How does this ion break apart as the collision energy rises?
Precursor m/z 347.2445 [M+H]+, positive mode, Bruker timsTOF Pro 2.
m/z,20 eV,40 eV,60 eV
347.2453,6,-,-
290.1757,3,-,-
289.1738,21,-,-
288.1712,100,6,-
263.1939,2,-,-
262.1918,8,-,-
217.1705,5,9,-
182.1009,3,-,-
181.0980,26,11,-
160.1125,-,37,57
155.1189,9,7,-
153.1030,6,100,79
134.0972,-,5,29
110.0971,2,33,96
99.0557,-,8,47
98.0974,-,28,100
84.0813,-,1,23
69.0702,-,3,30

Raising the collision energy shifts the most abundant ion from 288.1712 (C16H22N3O2+) to 98.0974 (C6H12N+).
{"fragments": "288.1712 C16H22N3O2+, 181.0980 C9H13N2O2+, 160.1125 C11H14N+, 153.1030 C8H13N2O+, 134.0972 C9H12N+, 110.0971 C7H12N+, 99.0557 C4H7N2O+, 98.0974 C6H12N+", "formula": "C19H30N4O2", "smiles": "N(c1ccccc1C)C1CCN(C(C)C(=O)NC(=O)NC(C)C)CC1", "name": "1-(2-{4-[(2-methylphenyl)amino]piperidin-1-yl}propanoyl)-3-(propan-2-yl)urea"}
